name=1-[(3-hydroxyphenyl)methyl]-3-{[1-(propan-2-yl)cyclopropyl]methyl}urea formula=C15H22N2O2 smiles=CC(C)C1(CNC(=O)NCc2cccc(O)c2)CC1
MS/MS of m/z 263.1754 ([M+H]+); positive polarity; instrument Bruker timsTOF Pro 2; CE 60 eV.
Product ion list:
135.0441|5
107.0494|93
91.0556|3
79.0542|28
77.0386|100
72.0805|8
